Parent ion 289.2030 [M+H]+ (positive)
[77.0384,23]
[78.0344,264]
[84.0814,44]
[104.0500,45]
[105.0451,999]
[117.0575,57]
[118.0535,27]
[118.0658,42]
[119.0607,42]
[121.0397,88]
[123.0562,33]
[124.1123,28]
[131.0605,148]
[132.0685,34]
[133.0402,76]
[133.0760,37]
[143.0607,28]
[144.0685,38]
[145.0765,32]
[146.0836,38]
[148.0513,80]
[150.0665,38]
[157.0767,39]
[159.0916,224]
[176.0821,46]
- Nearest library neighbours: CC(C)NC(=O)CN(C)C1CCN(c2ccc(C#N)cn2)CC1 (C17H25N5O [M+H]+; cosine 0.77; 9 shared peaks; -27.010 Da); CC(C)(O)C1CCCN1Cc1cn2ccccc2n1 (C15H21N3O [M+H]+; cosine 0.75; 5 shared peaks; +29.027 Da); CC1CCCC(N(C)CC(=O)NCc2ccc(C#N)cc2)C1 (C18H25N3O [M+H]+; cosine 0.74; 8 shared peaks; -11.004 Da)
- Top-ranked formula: C16H24N4O
- Major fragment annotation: 159.0916 C10H11N2+; 148.0513 C7H6N3O+; 133.0402 C7H5N2O+; 131.0605 C8H7N2+; 121.0397 C6H5N2O+; 117.0575 C8H7N+; 105.0451 C6H5N2+; 78.0344 C5H4N+
- Best-matching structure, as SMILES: NC(=O)c1cc(N2CCC(N3CCCCC3)CC2)ccn1
- Compound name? 4-{[1,4'-bipiperidin]-1'-yl}pyridine-2-carboxamide
- Which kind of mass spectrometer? Bruker timsTOF Pro 2
- Collision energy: 60 eV
- CCS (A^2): 167.8
